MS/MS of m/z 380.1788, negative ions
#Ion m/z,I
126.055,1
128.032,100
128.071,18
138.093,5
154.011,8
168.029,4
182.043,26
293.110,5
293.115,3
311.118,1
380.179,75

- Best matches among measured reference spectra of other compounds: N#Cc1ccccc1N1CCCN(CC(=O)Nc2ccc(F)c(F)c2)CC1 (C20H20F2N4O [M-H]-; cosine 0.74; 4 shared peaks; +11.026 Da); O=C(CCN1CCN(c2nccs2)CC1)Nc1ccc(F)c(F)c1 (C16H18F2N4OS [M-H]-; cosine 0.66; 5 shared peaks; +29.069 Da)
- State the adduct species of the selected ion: [M-H]-
- Possible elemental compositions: C19H25F2N3O3 (-0.8 ppm), C25H23N3O (+5.2 ppm), C20H32NO2PS (-8.0 ppm), C12H28FN9S2 (-8.5 ppm), C20H23F4N3 (+8.6 ppm); 62 CHNOPSFCl formulas within 10 ppm
- Formula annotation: C19H25F2N3O3
- Main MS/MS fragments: 182.043 C9H6F2NO-; 154.011 C7H2F2NO-; 138.093 C8H12NO-; 128.071 C6H10NO2-; 128.032 C6H4F2N-
- Annotated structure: O=C(CCN1CCCC(C(=O)N2CCOCC2)C1)Nc1ccc(F)c(F)c1
- Chemical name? N-(3,4-difluorophenyl)-3-[3-(morpholine-4-carbonyl)piperidin-1-yl]propanamide
- Instrument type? Bruker timsTOF Pro 2
- Collision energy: 40 eV
- CCS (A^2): 188.4
